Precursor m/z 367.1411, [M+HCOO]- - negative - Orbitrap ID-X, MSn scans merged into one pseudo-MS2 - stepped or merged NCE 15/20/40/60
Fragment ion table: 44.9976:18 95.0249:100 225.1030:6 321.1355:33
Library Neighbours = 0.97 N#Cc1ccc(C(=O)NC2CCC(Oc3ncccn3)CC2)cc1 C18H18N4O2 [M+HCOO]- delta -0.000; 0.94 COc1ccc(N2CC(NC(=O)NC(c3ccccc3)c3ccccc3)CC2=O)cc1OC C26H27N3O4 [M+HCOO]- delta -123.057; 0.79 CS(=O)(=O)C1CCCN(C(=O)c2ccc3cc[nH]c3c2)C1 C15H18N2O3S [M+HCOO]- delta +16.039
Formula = C18H18N4O2
Fragments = 321.1355 C18H17N4O2-, 225.1030 C14H13N2O-, 95.0249 C4H3N2O-
Rdbe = 12
Smiles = O=C(Cc1c[nH]c2ccccc12)N1CCC(Oc2cnccn2)C1
